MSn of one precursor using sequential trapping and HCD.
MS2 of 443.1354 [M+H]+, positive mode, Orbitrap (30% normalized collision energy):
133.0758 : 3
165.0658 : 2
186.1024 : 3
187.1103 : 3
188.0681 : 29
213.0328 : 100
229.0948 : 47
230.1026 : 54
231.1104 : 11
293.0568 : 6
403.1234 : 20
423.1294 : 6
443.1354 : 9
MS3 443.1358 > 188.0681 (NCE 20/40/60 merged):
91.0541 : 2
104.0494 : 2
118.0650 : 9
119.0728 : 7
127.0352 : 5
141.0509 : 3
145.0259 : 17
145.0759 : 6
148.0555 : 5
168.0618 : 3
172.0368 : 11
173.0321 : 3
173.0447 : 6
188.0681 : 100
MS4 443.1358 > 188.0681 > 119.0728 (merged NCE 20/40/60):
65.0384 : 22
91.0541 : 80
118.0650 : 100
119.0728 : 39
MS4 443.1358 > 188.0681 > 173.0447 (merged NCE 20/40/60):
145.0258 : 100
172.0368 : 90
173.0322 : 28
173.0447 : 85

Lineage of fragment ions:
C19H22F3N4O3S+ -(C10H13N3O3S)-> C9H9F3N+ -(CF3)-> C8H9N+
C19H22F3N4O3S+ -(C10H13N3O3S)-> C9H9F3N+ -(CH3)-> C8H6F3N+
What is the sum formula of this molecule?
C19H21F3N4O3S
Proposed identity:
8-({4-[3-(TRIFLUOROMETHYL)PHENYL]PIPERAZIN-1-YL}SULFONYL)-1H,2H,3H,4H,5H-PYRROLO[1,2-A][1,4]DIAZEPIN-1-ONE
Output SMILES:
c1c(S(=O)(=O)N2CCN(c3cccc(C(F)(F)F)c3)CC2)cn2c1C(=O)NCCC2
